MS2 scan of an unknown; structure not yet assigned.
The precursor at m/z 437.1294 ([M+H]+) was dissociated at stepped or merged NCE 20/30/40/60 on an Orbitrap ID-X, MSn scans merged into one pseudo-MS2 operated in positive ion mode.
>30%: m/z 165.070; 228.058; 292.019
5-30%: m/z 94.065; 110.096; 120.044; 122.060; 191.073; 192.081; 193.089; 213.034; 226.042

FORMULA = C21H25ClN2O4S
GROUPS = carboxylic acid; secondary amine; aniline nitrogen; sulfonamide; benzene ring; aryl chloride
SMILES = CN1c2ccccc2C(NCCCCCCC(=O)O)c2ccc(Cl)cc2S1(=O)=O
NAME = Tianeptine
